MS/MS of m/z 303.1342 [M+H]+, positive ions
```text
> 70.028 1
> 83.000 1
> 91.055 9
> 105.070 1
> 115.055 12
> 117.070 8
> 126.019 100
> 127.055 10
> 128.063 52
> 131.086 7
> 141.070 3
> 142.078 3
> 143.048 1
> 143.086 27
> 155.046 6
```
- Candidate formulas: C16H18N2O4 (+0.9 ppm), C15H23ClO4 (-5.2 ppm), C9H23N2O7P (+8.7 ppm), C12H24ClFO5 (-9.0 ppm); 41 CHNOPSFCl formulas within 10 ppm
- Predicted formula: C16H18N2O4
- Which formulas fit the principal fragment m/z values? 143.086 C11H11+; 128.063 C10H8+; 126.019 C5H4NO3+
- Contained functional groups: amide; methoxy; benzene ring
- SMILES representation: c1cccc(C2OCCC2CNC(=O)c2cc(OC)no2)c1
- Proper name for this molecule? 3-methoxy-N-{[(2S,3R)-2-phenyloxolan-3-yl]methyl}-1,2-oxazole-5-carboxamide
- Instrument: Bruker timsTOF Pro 2
- Which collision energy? 40 eV
- Collision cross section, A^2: 170.7
